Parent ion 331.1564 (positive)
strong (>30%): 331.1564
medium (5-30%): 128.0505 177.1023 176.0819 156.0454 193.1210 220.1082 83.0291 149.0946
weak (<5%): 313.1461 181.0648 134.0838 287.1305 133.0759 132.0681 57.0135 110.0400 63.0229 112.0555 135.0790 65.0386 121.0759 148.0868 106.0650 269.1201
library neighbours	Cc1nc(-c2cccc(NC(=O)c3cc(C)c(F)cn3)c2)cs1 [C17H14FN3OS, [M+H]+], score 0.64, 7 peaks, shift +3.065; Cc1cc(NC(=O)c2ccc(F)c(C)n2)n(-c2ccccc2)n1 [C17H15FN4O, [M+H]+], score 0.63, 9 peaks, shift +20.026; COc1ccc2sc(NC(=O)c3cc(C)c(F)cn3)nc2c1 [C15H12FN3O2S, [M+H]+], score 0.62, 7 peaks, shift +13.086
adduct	[M+H]+
formula	C17H19FN4O2
fragments	193.1210 C10H15N3O+, 177.1023 C10H13N2O+, 176.0819 C9H10N3O+
groups	amide, pyridine, morpholine, aryl fluoride
smiles	Cc1cc(F)cnc1C(=O)NCc1ccnc(N2CCOCC2)c1
instrument	Orbitrap ID-X, MSn scans merged into one pseudo-MS2
collision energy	NCE 20/40/45/60 merged
